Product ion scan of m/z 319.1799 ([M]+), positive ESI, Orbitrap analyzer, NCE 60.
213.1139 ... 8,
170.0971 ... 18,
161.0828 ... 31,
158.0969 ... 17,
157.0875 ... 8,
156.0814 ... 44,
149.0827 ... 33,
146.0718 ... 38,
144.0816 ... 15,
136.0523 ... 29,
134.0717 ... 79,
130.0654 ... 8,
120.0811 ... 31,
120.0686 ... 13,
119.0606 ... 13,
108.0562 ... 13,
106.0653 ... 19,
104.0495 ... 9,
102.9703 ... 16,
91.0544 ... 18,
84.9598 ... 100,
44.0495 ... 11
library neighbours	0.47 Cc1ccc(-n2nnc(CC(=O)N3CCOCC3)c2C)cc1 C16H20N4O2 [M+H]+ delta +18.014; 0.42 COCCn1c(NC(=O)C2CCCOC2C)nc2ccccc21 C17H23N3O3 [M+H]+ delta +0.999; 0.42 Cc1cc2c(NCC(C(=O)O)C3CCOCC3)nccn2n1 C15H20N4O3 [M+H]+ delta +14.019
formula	C19H21N5
fragments	170.0971 C12H12N+; 161.0828 C8H9N4+; 156.0814 C11H10N+; 146.0718 C8H8N3+; 134.0717 C7H8N3+; 120.0686 C7H8N2+; 119.0606 C7H7N2+; 108.0562 C5H6N3+
rdbe	12
